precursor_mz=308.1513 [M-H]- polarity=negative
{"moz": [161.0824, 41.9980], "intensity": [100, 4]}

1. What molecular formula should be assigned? C17H19N5O
2. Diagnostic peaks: 41.9980 = cyanate
3. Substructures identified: urea, benzene ring, pyridine
4. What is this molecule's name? 3-{2-ETHYL-[1,2,4]TRIAZOLO[1,5-A]PYRIDIN-8-YL}-1-(2-PHENYLETHYL)UREA
5. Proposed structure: CCc1nc2c(NC(=O)NCCc3ccccc3)cccn2n1
6. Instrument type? Orbitrap ID-X
7. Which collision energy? 30% (normalized)
